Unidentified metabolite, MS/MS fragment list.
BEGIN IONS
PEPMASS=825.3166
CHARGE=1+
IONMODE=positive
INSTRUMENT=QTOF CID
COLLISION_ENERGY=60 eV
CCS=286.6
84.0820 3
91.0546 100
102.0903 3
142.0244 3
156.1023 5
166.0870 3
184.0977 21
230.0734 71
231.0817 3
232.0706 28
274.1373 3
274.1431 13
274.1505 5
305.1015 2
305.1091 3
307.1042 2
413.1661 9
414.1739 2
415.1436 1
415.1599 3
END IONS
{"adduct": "[2M+H]+", "formula": "C23H25ClN2O3", "name": "4-[4-(benzyloxy)piperidine-1-carbonyl]-1-(3-chlorophenyl)pyrrolidin-2-one", "smiles": "O=C(C1CC(=O)N(c2cccc(Cl)c2)C1)N1CCC(OCc2ccccc2)CC1"}
